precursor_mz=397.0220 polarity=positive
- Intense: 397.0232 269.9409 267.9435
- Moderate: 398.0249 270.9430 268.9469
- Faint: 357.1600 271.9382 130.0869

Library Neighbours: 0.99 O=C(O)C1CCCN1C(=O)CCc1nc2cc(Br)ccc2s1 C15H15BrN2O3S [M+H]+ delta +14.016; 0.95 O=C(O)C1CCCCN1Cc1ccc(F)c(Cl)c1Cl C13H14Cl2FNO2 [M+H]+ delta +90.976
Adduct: [M+H]+
Neutral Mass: 396.0143
Formula: C16H17BrN2O3S
Smiles: O=C(O)C1CCN(C(=O)CCc2nc3cc(Br)ccc3s2)CC1
Instrument: Bruker timsTOF Pro 2
Collision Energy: 20 eV
Ccs: 186.4
